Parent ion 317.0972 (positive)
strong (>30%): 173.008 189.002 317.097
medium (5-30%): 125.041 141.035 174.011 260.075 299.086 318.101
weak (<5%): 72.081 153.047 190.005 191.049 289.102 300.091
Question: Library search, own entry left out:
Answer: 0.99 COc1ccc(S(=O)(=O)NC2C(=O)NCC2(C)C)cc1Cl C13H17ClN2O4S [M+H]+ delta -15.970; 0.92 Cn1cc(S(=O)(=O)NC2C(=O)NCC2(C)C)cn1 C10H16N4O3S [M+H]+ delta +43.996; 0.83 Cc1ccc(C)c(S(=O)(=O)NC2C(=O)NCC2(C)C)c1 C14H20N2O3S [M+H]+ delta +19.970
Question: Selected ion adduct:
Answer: [M+H]+
Question: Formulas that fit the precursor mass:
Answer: C13H17FN2O4S (+2.0 ppm), C14H10F2N6O (+4.8 ppm), C9H10F6N6 (+8.9 ppm), C8H15F3N6O2S (-9.5 ppm); 64 CHNOPSFCl formulas within 10 ppm
Question: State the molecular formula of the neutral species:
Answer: C13H17FN2O4S
Question: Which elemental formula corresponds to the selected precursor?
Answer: C13H18FN2O4S+
Question: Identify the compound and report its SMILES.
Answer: COc1ccc(S(=O)(=O)NC2C(=O)NCC2(C)C)cc1F
Question: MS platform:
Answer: Bruker timsTOF Pro 2
Question: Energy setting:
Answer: 20 eV
Question: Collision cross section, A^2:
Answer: 169.4
